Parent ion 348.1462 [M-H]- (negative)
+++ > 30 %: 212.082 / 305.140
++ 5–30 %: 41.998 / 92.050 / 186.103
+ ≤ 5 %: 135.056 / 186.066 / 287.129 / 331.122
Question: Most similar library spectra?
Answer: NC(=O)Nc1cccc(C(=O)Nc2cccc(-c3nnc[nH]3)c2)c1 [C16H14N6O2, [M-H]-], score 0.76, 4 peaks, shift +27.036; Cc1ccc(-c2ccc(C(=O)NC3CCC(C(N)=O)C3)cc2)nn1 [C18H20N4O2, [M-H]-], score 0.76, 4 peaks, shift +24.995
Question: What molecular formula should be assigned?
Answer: C19H19N5O2
Question: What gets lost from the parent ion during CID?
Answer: CHNO (isocyanic acid) to 305.140
Question: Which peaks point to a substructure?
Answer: 41.998 = cyanate
Question: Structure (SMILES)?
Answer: c1(C)cc(C)cc(-c2cc(NC(=O)c3ccc(NC(N)=O)cc3)n[nH]2)c1
Question: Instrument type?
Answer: Orbitrap ID-X
Question: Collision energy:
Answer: NCE 45
